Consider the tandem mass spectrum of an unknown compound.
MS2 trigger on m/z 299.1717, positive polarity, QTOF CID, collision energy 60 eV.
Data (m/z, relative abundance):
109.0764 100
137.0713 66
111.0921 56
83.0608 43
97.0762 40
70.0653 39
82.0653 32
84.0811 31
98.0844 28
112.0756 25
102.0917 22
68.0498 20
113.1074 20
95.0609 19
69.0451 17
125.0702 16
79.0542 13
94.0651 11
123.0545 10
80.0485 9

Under [M+H]+, neutral M equals 299.1717 - 1.0073 = 298.1644 Da.
Accurate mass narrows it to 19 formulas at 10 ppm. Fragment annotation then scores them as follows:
C13H22N4O4 +1.1 ppm, 99%
C14H18N8 -3.4 ppm, 99%
C11H19FN8O -7.3 ppm, 100%
C13H23ClN6 -9.6 ppm, 99%
Tie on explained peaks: C13H22N4O4 vs C11H19FN8O. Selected C13H22N4O4 at +1.1 ppm, RDBE 5.
Which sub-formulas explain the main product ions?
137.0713 C7H9N2O+, loss of C6H14N2O3
111.0921 C6H11N2+, loss of C7H12N2O4
109.0764 C6H9N2+, loss of C7H14N2O4
97.0762 C5H9N2+, loss of C8H14N2O4
70.0653 C4H8N+, loss of C9H15N3O4
Substructures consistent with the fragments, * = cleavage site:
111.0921 *CN1CCN(*)CC1C
109.0764 *CN1CCN(*)CC1C
97.0762 *N1CCN(*)C(C)C1
On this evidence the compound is 3-{2-[4-(2-methoxyethyl)-3-methylpiperazin-1-yl]-2-oxoethyl}-5-methyl-2,3-dihydro-1,3,4-oxadiazol-2-one (C13H22N4O4), SMILES COCCN1CCN(C(=O)Cn2nc(C)oc2=O)CC1C.
